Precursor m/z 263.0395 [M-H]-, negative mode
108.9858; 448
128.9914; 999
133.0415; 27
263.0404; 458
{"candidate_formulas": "C5H12Cl2F2N6 (-0.3 ppm), C13H10ClFN2O (+0.8 ppm), C7H14F2O6S (-4.3 ppm), C6H12F3N2O4P (-7.2 ppm); 37 CHNOPSFCl formulas within 10 ppm", "formula": "C13H10ClFN2O", "fragments": "128.9914 C6H3ClF-", "smiles": "Cc1cnccc1NC(=O)c1ccc(Cl)cc1F", "name": "4-chloro-2-fluoro-N-(3-methylpyridin-4-yl)benzamide", "instrument": "Bruker timsTOF Pro 2", "collision_energy": "stepped 20/40/60 eV", "ccs": "156.7"}
